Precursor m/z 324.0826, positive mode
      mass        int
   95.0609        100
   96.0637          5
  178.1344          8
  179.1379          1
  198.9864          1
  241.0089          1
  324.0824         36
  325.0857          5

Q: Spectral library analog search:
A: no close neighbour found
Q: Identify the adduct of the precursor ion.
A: [M+H]+
Q: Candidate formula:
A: C13H18BrN5
Q: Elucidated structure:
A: Cn1nccc1CN1CCC(n2cc(Br)cn2)CC1
Q: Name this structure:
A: 4-(4-bromo-1H-pyrazol-1-yl)-1-[(1-methyl-1H-pyrazol-5-yl)methyl]piperidine
Q: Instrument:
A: Bruker timsTOF Pro 2
Q: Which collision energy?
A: stepped 20/40/60 eV
Q: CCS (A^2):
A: 166.4
